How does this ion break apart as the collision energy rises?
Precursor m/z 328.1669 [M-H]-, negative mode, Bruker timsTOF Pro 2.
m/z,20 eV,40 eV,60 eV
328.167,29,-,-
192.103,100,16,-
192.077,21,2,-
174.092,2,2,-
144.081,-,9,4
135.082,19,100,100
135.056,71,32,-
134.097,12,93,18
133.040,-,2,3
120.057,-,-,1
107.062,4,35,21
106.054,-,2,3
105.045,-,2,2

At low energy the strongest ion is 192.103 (C11H14NO2-), but at high energy 135.082 (C9H11O-) outgrows it.
{"fragments": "192.103 C11H14NO2-, 192.077 C9H10N3O2-, 135.082 C9H11O-, 135.056 C7H7N2O-, 134.097 C9H12N-, 107.062 C6H7N2-", "formula": "C18H23N3O3", "smiles": "Cc1cc(C)c(OCC(=O)NC2(c3ncc[nH]3)CCOC2)c(C)c1", "name": "N-[3-(1H-imidazol-2-yl)oxolan-3-yl]-2-(2,4,6-trimethylphenoxy)acetamide"}
